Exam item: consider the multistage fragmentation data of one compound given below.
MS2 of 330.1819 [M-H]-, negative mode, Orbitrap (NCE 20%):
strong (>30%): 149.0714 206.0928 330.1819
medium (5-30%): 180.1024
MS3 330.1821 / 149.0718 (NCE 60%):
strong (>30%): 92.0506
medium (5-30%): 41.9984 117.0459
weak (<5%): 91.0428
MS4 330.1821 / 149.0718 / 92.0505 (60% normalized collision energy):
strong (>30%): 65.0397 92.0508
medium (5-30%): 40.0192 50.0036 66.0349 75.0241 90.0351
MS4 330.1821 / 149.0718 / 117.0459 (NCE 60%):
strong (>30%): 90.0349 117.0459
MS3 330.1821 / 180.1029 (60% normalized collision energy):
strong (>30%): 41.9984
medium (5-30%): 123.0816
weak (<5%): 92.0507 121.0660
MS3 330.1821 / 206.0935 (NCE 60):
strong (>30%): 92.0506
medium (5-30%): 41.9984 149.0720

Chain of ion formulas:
C18H24N3O3-, minus C10H15NO2 gives C8H9N2O-, minus C2H3NO gives C6H6N-
C18H24N3O3-, minus C10H15NO2 gives C8H9N2O-, minus CH4O gives C7H5N2-
C18H24N3O3-, minus C8H10N2O gives C10H14NO2-
C18H24N3O3-, minus C8H12O gives C10H12N3O2-
{"formula": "C18H25N3O3", "smiles": "CNC(=O)c1ccc(NC(=O)CNC(=O)CCC2CCCC2)cc1"}
